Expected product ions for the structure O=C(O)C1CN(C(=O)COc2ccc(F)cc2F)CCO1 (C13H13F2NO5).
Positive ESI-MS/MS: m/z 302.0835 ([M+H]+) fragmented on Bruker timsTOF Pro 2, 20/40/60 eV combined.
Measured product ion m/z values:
256.0781: 100 | 302.0839: 70 | 86.0602: 69 | 127.0636: 64 | 128.0707: 34 |
143.0309: 34 | 113.0204: 23 | 115.0361: 19
